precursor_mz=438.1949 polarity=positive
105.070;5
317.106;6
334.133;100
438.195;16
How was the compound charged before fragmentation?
[M+H]+
What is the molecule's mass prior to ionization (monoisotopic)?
437.1885
Q: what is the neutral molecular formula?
C23H27N5O2S
Formula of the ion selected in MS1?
C23H28N5O2S+
What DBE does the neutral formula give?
13
Present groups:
amide; tertiary amine; benzene ring; piperazine; thiophene; pyrazole
Proposed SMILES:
CC(NC(=O)Cn1nc(C(=O)N2CCN(C)CC2)cc1-c1cccs1)c1ccccc1
Instrument:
Orbitrap ID-X
CE:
NCE 20%
